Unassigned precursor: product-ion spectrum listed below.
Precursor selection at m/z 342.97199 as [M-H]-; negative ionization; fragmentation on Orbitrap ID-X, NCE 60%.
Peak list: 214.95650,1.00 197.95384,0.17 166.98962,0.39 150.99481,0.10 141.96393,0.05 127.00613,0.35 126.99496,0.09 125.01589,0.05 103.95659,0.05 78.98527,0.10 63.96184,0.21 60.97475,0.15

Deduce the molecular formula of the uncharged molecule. C13H10Cl2N2O3S. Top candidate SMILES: c1cc(Cl)ccc1S(=O)(=O)CC(=O)Nc1ccc(Cl)cn1. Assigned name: 2-[(4-chlorophenyl)sulfonyl]-N-(5-chloro-2-pyridinyl)acetamide.
